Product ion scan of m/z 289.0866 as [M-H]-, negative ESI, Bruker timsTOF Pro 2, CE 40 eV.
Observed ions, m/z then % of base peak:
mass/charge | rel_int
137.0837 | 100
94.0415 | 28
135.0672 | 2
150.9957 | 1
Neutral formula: C14H15ClN4O
MS2 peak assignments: 137.0837 C6H9N4-; 94.0415 C4H4N3-
Structure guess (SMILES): O=C(Cc1ccc(Cl)cc1)N1CCC(c2nnc[nH]2)C1
